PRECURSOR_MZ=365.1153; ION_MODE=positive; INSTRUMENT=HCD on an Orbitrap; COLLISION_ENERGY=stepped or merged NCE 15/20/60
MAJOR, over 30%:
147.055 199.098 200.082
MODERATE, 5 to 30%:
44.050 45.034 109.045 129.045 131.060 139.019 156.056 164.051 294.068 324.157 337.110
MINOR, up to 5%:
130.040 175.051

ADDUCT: [M+H]+
NEUTRAL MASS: 364.1084
FORMULA: C18H13FN6O2
RDBE: 15
SMILES: O=C(NCCn1nnc2ccc(F)cc2c1=O)c1cnc2ccccc2n1
